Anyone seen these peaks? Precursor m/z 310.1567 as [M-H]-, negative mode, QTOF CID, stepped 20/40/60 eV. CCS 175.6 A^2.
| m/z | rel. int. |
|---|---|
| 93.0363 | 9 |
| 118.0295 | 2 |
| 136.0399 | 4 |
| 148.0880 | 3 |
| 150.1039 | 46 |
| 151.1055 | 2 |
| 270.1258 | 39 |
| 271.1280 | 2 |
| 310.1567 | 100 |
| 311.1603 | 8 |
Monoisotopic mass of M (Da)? 311.1634
What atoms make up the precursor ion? C18H20N3O2-
Annotate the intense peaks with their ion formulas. 270.1258 C15H16N3O2-, 150.1039 C8H12N3-, 136.0399 C7H6NO2-, 93.0363 C6H5O-
Formula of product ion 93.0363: C6H5O-
What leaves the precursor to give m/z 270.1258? C3H4
Anyone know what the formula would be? C18H21N3O2
RDBE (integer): 10
What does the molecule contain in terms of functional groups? amide; benzene ring; piperidine; imidazole
Putative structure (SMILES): O=C(c1ccccc1OC1CC1)N1CCCC(c2ncc[nH]2)C1
